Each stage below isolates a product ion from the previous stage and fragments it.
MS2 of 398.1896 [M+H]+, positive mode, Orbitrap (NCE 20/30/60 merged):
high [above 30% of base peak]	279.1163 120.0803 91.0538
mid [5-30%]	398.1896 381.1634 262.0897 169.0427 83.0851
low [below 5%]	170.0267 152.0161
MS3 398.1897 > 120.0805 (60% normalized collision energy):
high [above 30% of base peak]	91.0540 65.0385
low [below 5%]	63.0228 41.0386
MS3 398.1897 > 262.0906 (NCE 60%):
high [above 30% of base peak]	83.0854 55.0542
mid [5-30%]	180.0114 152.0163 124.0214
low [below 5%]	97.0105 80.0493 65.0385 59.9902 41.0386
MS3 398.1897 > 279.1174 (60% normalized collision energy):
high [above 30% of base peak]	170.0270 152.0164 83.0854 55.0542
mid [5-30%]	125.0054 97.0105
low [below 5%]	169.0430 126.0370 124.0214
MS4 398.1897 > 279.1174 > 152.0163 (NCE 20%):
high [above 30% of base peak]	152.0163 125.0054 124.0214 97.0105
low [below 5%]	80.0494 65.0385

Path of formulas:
C22H28N3O2S+ -(C14H18N2O2S)-> C8H10N+
C22H28N3O2S+ -(C8H12N2)-> C14H16NO2S+
- Composition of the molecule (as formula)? C22H27N3O2S
- Propose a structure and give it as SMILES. NC(=O)c1c(NC(=O)C2CCCCC2)sc2c1CCN(Cc1ccccc1)C2
